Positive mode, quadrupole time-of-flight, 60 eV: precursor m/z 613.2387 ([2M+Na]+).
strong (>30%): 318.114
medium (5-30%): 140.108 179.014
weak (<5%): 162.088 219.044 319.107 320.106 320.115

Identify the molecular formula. C15H21NO3S. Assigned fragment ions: 318.114 C15H21NNaO3S+, 179.014 C7H8NaO2S+, 162.088 C8H13NNaO+, 140.108 C8H14NO+. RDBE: 6. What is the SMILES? Cc1ccc(S(=O)(=O)CC(C)NC(=O)CC2CC2)cc1.
